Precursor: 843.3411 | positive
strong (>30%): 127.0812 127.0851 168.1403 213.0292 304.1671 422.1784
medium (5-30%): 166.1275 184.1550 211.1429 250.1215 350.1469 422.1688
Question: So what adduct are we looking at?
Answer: [2M+H]+
Question: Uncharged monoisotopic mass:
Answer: 421.1681
Question: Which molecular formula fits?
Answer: C20H25ClFN5O2
Question: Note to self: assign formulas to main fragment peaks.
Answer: 168.1403 C10H18NO+
Question: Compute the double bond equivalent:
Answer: 10
Question: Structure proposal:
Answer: Cc1c(C(=O)N2CCC(C3OCCCC3N)CC2)nnn1-c1ccc(F)c(Cl)c1
Question: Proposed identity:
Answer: 2-{1-[1-(3-chloro-4-fluorophenyl)-5-methyl-1H-1,2,3-triazole-4-carbonyl]piperidin-4-yl}oxan-3-amine
Question: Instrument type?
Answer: Bruker timsTOF Pro 2
Question: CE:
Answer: 60 eV
Question: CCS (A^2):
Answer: 283.7
